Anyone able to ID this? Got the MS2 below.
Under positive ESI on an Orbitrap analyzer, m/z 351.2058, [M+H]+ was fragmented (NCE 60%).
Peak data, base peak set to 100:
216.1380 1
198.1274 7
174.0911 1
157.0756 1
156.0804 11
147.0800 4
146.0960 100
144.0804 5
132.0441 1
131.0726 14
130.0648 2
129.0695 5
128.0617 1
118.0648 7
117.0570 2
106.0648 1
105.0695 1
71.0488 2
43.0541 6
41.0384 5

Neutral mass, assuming [M+H]+: 351.2058 - 1.0073 = 350.1985 Da.
5 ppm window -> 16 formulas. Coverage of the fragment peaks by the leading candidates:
C17H27ClN6 -0.1 ppm, 97%
C15H23FN8O +1.8 ppm, 100%
C22H26N2O2 -2.6 ppm, 100%
C20H25F3N2 +4.4 ppm, 95%
Fragment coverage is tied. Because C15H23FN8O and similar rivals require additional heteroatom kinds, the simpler C22H26N2O2 is chosen (-2.6 ppm; RDBE 11).
Fragment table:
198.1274 C14H16N+, loss of C8H11NO2
156.0804 C11H10N+, loss of C11H17NO2
146.0960 C10H12N+, loss of C12H15NO2
131.0726 C9H9N+, loss of C13H18NO2
129.0695 C10H9+, loss of C12H18N2O2
118.0648 C8H8N+, loss of C14H19NO2
43.0541 C3H7+, loss of C19H20N2O2
Substructures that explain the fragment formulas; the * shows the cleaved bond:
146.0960 *C1CC(C)N(*)c2ccccc21
These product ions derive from CC(=O)N(c1ccccc1)C1CC(C)N(C(=O)C(C)C)c2ccccc21, molecular formula C22H26N2O2.
